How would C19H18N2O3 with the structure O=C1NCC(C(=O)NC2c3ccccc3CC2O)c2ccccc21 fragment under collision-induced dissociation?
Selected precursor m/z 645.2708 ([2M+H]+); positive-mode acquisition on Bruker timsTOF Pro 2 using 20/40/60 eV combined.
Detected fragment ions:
323.1392 (100)  294.1130 (12)  276.1021 (8)  191.0821 (70)  162.0554 (63)  146.0608 (3)  145.0292 (2)  134.0602 (4)  133.0653 (31)
